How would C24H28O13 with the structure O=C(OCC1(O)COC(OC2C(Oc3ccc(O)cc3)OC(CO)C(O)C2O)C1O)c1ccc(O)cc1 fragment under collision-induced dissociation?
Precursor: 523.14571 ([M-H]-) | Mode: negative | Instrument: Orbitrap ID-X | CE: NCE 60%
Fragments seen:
strong (>30%): 93.03428 [C6H5O-] 137.02414 [C7H5O3-]
medium (5-30%): 109.02914 [C6H5O2-]
weak (<5%): 71.01386 [C3H3O2-] 108.02148 [C6H4O2-]
